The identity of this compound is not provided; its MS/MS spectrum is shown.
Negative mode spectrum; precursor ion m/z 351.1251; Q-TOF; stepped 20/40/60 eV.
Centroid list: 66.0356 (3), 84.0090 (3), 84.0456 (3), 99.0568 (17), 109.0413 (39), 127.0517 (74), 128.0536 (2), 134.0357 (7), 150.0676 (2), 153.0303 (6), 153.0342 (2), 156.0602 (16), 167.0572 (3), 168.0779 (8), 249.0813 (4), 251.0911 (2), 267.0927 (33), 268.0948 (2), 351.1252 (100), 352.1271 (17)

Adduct [M-H]- -> M = 351.1251 + 1.0073 = 352.1324 Da
Of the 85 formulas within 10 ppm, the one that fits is C14H20N6O3S (+1.8 ppm, RDBE 8).
Subformula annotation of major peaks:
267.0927 C11H15N4O2S-, loss of C3H4N2O
156.0602 C6H10N3S-, loss of C8H9N3O3
127.0517 C5H7N2O2-, loss of C9H12N4OS
109.0413 C5H5N2O-, loss of C9H14N4O2S
99.0568 C4H7N2O-, loss of C10H12N4O2S
Annotated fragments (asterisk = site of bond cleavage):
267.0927 *C1CC(O)CN1C(=O)Nc1nnc(CCCC)s1
156.0602 *Nc1nnc(CCCC)s1
127.0517 *NC(=O)N1CC(O)CC1*
109.0413 *CC(*)c1nc(C)no1
Answer: C14H20N6O3S, CCCCc1nnc(NC(=O)N2CC(O)CC2c2nc(C)no2)s1
